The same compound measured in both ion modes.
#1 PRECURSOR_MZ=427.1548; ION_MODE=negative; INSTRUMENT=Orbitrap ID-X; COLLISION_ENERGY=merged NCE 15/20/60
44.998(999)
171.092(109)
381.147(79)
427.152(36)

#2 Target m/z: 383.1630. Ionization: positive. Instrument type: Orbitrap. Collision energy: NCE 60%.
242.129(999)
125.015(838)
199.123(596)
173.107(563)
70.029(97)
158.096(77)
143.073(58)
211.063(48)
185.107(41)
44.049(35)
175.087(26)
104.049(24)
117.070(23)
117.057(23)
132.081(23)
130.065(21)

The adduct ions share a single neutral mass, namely 382.1566 from 427.1548 as [M+HCOO]-; 382.1557 from 383.1630 as [M+H]+.
Anyone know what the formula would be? C21H23ClN4O. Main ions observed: from the [M+H]+ precursor, 242.129 C14H16N3O+, 199.123 C13H15N2+, 173.107 C11H13N2+, 125.015 C7H6Cl+, 70.029 C3H4NO+. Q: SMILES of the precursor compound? Cc1nn(CCNC(=O)NCc2ccc(Cl)cc2)c(C)c1-c1ccccc1.
